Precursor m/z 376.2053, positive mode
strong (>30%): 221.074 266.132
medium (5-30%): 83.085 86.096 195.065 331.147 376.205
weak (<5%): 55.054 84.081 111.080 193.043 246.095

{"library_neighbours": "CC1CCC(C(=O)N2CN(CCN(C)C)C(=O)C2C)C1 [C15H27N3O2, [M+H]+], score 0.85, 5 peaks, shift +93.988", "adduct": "[M+H]+", "neutral_mass": "375.1980", "candidate_formulas": "C20H29N3O2S (-0.1 ppm), C10H27F2N9O2S (+1.0 ppm), C15H32F2NO5P (-1.6 ppm), C13H26FN9OS (+4.0 ppm), C11H30ClN7O5 (-4.5 ppm); 34 CHNOPSFCl formulas within 5 ppm", "formula": "C20H29N3O2S", "precursor_ion": "C20H30N3O2S+", "smiles": "COc1ccc2sc(N(CCCN(C)C)C(=O)C3CCCCC3)nc2c1", "instrument": "Orbitrap ID-X", "collision_energy": "30% (normalized)"}
